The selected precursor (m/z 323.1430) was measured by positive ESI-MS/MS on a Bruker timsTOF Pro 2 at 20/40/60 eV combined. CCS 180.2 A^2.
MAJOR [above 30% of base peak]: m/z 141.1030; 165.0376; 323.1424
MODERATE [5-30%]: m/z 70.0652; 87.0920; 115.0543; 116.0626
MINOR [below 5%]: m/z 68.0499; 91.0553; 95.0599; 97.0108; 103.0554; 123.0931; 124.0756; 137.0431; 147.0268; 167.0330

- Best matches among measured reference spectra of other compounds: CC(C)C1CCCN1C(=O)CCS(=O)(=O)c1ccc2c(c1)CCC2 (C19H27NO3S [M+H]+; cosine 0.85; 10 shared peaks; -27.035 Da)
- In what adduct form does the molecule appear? [M+H]+
- Candidate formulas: C13H23FN2O4S (-1.7 ppm), C16H22N2O3S (+1.9 ppm), C13H26N2O3S2 (-8.6 ppm); 44 CHNOPSFCl formulas within 10 ppm
- Which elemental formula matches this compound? C16H22N2O3S
- What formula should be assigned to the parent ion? C16H23N2O3S+
- Annotate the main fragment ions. 165.0376 C9H9OS+, 141.1030 C7H13N2O+, 70.0652 C4H8N+
- Diagnostic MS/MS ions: 91.0553 = benzyl/tropylium; 70.0652 = pyrrolinium (proline/pyrrolidine immonium)
- Functional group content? amide, sulfone, primary amine, benzene ring, pyrrolidine
- Any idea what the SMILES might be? NC1CCN(C(=O)CCS(=O)(=O)c2ccc3c(c2)CCC3)C1
- Title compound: 1-[(3S)-3-aminopyrrolidin-1-yl]-3-(2,3-dihydro-1H-indene-5-sulfonyl)propan-1-one
